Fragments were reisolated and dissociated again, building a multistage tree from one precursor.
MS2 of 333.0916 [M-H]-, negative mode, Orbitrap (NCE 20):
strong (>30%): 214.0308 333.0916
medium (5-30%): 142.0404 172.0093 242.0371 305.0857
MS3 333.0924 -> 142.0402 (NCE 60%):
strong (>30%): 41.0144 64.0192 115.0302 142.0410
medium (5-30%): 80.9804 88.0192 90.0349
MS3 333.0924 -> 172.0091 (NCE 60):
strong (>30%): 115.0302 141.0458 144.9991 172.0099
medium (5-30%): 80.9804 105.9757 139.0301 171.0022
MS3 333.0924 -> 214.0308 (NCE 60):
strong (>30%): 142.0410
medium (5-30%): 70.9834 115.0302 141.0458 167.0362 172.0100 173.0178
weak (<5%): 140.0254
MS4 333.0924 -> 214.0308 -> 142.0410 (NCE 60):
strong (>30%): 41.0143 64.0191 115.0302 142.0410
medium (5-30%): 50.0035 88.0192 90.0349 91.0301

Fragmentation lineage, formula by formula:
C17H13N6S- -(C8H9N4)-> C9H4N2S-
Molecular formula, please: C17H14N6S. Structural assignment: c1ccc(CNc2nc(-c3cccc(-n4cnnn4)c3)cs2)cc1.
